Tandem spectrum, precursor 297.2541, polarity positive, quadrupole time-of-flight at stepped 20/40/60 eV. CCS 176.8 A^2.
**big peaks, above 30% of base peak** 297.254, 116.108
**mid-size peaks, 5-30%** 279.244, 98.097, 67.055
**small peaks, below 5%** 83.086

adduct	[M+H]+
formula	C17H32N2O2
precursor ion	C17H33N2O2+
groups	alcohol, urea
smiles	CC(C)CC1(CNC(=O)N(C)CC2CC(O)C2)CCCC1
name	3-[(3-hydroxycyclobutyl)methyl]-3-methyl-1-{[1-(2-methylpropyl)cyclopentyl]methyl}urea
